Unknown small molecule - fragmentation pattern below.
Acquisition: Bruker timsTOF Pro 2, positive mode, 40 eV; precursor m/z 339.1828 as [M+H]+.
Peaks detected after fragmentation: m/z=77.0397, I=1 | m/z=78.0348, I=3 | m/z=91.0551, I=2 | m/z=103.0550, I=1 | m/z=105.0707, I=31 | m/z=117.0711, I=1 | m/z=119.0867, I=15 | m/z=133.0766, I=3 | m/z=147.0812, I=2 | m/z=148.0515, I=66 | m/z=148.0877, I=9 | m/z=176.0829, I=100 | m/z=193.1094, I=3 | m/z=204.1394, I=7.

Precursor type [M+H]+; M(neutral) = 339.1828 - 1.0073 = 338.1755 Da.
Neutral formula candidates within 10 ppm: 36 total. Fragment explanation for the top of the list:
C16H23FN4O3 +0.3 ppm, 100%
C12H22N10S +1.7 ppm, 100%
C19H22N4O2 +3.7 ppm, 100%
C14H23ClN8 +6.2 ppm, 100%
C14H20F2N8 -7.0 ppm, 100%
Fragment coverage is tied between C19H22N4O2 and C12H22N10S; the assignment is C19H22N4O2 (+3.7 ppm, RDBE 11).
Formulas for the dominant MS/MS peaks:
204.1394 C13H18NO+, loss of C6H5N3O
176.0829 C9H10N3O+, loss of C10H13NO
148.0877 C8H10N3+, loss of C11H13NO2
148.0515 C7H6N3O+, loss of C12H17NO
119.0867 C9H11+, loss of C10H12N4O2
105.0707 C8H9+, loss of C11H14N4O2
78.0348 C5H4N+, loss of C14H19N3O2
Bond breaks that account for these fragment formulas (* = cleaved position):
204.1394 *CCCNC(=O)CCc1ccc(C)cc1
176.0829 *CCCn1nc2ccccn2c1=O
148.0515 *Cn1nc2ccccn2c1=O
119.0867 *CCc1ccc(C)cc1
Conclusion: 3-(4-methylphenyl)-N-(3-{3-oxo-2H,3H-[1,2,4]triazolo[4,3-a]pyridin-2-yl}propyl)propanamide, C19H22N4O2, c12ccccn1c(=O)n(CCCNC(=O)CCc1ccc(C)cc1)n2.
